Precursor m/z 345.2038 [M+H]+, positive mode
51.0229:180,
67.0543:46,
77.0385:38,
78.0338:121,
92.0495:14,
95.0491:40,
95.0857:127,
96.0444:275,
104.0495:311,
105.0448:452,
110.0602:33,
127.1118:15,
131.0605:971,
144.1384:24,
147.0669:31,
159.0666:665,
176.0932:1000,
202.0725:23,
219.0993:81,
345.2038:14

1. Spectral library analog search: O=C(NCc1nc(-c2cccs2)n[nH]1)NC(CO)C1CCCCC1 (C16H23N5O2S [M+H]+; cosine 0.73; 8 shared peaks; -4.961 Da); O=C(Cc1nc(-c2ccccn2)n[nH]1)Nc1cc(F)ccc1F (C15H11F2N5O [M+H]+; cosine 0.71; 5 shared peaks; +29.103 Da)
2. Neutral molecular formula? C17H24N6O2
3. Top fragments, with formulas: 176.0932 C8H10N5+, 159.0666 C8H7N4+, 105.0448 C6H5N2+, 104.0495 C7H6N+, 96.0444 C5H6NO+, 95.0857 C7H11+, 78.0338 C5H4N+, 51.0229 C4H3+
4. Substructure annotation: methoxy, urea, pyridine
5. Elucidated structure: C1CCCC1(CCOC)NC(=O)NCc1nc(-c2ccccn2)n[nH]1
6. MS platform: Orbitrap ID-X, MSn scans merged into one pseudo-MS2
7. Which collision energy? merged NCE 15/20/40/60
